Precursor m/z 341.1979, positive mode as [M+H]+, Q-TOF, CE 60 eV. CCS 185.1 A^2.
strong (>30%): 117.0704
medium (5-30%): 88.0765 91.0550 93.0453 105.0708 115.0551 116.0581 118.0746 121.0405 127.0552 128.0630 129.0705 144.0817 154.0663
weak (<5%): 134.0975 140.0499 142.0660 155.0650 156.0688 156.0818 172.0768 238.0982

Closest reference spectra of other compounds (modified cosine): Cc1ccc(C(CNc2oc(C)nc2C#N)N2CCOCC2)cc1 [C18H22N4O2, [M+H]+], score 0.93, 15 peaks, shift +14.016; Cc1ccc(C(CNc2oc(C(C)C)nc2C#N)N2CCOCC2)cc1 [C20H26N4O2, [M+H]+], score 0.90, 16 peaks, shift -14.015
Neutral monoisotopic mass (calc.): 340.1899
Possible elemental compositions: C11H26ClFN8O (+1.2 ppm), C19H24N4O2 (+2.1 ppm), C13H26F2N4O4 (-4.7 ppm), C24H24N2 (-9.8 ppm); 39 CHNOPSFCl formulas within 10 ppm
Formula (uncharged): C19H24N4O2
Assign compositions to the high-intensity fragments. 129.0705 C10H9+; 128.0630 C10H8+; 117.0704 C9H9+; 115.0551 C9H7+; 88.0765 C4H10NO+
Which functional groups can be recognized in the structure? tertiary amine, nitrile, benzene ring, morpholine
Structure, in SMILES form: CCc1nc(C#N)c(NCC(c2ccc(C)cc2)N2CCOCC2)o1
